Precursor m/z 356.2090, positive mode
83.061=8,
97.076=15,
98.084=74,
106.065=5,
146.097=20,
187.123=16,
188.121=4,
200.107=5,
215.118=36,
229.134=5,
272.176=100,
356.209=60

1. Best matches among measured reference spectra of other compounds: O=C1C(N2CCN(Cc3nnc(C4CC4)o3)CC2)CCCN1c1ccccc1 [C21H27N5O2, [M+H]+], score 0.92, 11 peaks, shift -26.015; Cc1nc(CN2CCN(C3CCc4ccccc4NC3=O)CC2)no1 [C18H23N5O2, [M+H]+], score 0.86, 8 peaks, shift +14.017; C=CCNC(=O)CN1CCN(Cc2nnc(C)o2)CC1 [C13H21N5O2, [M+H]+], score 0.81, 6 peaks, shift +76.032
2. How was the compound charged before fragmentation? [M+H]+
3. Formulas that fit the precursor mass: C19H25N5O2 (+2.5 ppm), C18H30ClN3O2 (-2.6 ppm), C12H30FN7S2 (+8.2 ppm); 32 CHNOPSFCl formulas within 10 ppm
4. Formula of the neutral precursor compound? C19H25N5O2
5. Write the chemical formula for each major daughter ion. 272.176 C16H22N3O+, 215.118 C13H15N2O+, 187.123 C12H15N2+, 146.097 C10H12N+, 98.084 C5H10N2+
6. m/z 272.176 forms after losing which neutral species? C3H4N2O
7. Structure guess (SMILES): Cc1nnc(CN2CCN(C3CCCN(c4ccccc4)C3=O)CC2)o1
8. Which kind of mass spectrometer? Bruker timsTOF Pro 2
9. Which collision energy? stepped 20/40/60 eV
10. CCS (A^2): 188.6
